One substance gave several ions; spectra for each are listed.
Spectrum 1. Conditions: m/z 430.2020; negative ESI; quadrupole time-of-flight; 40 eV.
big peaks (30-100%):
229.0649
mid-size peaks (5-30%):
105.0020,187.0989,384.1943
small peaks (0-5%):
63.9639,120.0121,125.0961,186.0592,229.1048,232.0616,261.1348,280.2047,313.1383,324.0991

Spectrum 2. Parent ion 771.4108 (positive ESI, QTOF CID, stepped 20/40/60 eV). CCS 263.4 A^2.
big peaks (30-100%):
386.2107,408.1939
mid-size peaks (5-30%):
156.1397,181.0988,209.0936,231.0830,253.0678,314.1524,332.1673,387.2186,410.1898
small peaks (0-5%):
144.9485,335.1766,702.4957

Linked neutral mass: 385.2038 from 430.2020 as [M+HCOO]-; 385.2018 from 771.4108 as [2M+H]+
1. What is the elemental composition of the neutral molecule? C18H31N3O4S
2. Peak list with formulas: from the [2M+H]+ precursor, 386.2107 C18H32N3O4S+; 314.1524 C14H24N3O3S+; 181.0988 C9H13N2O2+; 156.1397 C9H18NO+
3. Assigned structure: C1CC(NC(=O)N2CCCC(OC3CCC3)C2)CN(S(=O)(=O)C2CC2)C1
